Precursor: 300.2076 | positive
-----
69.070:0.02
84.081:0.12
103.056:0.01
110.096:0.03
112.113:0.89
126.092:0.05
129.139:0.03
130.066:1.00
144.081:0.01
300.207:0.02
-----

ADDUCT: [M+H]+
CANDIDATE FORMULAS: C18H25N3O (+1.9 ppm), C15H26FN3O2 (-1.9 ppm), C8H23F2N9O (+3.2 ppm), C8H26FN9S (-4.2 ppm), C17H30ClNO (-4.2 ppm); 11 CHNOPSFCl formulas within 10 ppm
FORMULA: C18H25N3O
PRECURSOR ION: C18H26N3O+
FRAGMENTS: 130.066 C9H8N+; 129.139 C7H17N2+; 126.092 C7H12NO+; 112.113 C7H14N+; 110.096 C7H12N+; 84.081 C5H10N+
DIAGNOSTIC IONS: 130.066 = indolylmethyl (quinolinium); 84.081 = tetrahydropyridinium (piperidine type)
GROUPS: amide; tertiary amine; benzene ring; indole; piperidine
SMILES: CCN1CCC(NC(=O)CCc2c[nH]c3ccccc23)CC1
INSTRUMENT: Bruker timsTOF Pro 2
COLLISION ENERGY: 40 eV
CCS: 166.7
